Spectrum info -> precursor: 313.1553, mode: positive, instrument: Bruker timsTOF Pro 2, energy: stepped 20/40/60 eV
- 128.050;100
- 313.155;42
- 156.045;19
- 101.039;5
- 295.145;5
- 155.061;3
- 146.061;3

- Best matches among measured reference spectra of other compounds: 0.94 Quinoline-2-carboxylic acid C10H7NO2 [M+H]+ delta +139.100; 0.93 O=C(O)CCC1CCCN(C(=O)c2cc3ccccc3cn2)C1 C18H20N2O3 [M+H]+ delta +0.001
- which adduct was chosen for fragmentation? [M+H]+
- Candidate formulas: C11H20N8OS (-0.2 ppm), C11H26ClN4O2P (-0.5 ppm), C18H20N2O3 (+2.0 ppm), C16H22F2N2S (+2.7 ppm), C13H26F2N2S2 (-8.1 ppm); 37 CHNOPSFCl formulas within 10 ppm
- Empirical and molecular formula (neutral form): C18H20N2O3
- Annotate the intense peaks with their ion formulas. 295.145 C18H19N2O2+; 156.045 C10H6NO+; 128.050 C9H6N+
- Functional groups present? carboxylic acid; amide; benzene ring; pyridine; piperidine
- Annotated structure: O=C(O)CCC1CCCCN1C(=O)c1nccc2ccccc12
